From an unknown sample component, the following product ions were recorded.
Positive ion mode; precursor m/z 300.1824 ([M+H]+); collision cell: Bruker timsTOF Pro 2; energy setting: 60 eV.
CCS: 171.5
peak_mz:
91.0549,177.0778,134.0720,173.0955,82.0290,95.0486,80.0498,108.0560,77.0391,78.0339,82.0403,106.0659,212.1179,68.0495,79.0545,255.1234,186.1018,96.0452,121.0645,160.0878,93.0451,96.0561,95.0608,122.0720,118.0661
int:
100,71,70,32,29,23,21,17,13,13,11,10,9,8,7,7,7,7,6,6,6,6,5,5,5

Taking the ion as [M+H]+, the neutral mass is 300.1824 - 1.0073 = 299.1751 Da.
Accurate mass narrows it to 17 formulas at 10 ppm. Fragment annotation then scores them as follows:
C16H21N5O +1.7 ppm, 100%
C14H26N3O2P -3.8 ppm, 88%
C15H25NO5 +6.2 ppm, 78%
Chosen: C16H21N5O. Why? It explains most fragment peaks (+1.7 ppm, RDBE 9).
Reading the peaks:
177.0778 C8H9N4O+, loss of C8H13N
134.0720 C7H8N3+, loss of C9H14N2O
108.0560 C5H6N3+, loss of C11H16N2O
91.0549 C7H7+, loss of C9H15N5O; benzyl/tropylium
82.0290 C4H4NO+, loss of C12H18N4
80.0498 C5H6N+, loss of C11H16N4O
77.0391 C6H5+, loss of C10H17N5O; phenyl
Pieces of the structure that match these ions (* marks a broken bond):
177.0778 *Cc1nnc2n1CC(NC(*)=O)CC2
134.0720 *Cc1nnc2n1CC(*)CC2
91.0549 *Cc1ccccc1
77.0391 *c1ccccc1
Thus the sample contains 1-{3-benzyl-5H,6H,7H,8H-[1,2,4]triazolo[4,3-a]pyridin-6-yl}-3-ethylurea (C16H21N5O), drawn as CCNC(=O)NC1CCc2nnc(Cc3ccccc3)n2C1.
